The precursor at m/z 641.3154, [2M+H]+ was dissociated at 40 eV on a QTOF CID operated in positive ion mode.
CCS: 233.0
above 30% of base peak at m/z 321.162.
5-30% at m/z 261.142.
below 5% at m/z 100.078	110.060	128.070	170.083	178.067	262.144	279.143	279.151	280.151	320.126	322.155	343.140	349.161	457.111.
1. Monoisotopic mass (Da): 320.1536
2. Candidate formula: C17H21FN2O3
3. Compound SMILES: CC(=O)N1CCCC(O)(C(=O)N2CCc3cc(F)ccc3C2)C1
